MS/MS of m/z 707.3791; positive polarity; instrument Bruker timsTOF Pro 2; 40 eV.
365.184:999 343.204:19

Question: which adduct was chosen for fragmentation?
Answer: [2M+Na]+
Question: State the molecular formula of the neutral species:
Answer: C20H26N2O3
Question: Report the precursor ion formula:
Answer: C40H52N4NaO6+
Question: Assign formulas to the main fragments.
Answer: 365.184 C20H26N2NaO3+
